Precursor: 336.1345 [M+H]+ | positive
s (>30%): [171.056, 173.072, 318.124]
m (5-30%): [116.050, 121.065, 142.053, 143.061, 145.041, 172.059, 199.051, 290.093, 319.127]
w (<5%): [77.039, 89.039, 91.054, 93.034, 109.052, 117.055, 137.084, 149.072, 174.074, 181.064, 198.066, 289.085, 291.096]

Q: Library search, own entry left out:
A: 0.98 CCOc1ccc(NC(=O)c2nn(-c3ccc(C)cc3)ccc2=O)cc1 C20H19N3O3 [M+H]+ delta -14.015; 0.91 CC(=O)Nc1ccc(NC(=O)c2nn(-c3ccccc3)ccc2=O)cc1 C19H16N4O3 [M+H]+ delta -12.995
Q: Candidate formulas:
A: C19H17N3O3 (+0.7 ppm), C13H18N7O2P (+3.8 ppm), C14H26ClN3S2 (+4.6 ppm), C10H22N7O2PS (-6.3 ppm); 60 CHNOPSFCl formulas within 10 ppm
Q: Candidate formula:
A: C19H17N3O3
Q: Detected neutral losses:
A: H2O (water) to 318.124, C2H6O (ethanol) to 290.093
Q: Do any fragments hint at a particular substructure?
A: 77.039 = phenyl
Q: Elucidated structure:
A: CCOc1ccc(NC(=O)c2nn(-c3ccccc3)ccc2=O)cc1
Q: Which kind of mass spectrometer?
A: Bruker timsTOF Pro 2
Q: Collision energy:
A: 40 eV
Q: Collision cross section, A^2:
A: 185.3
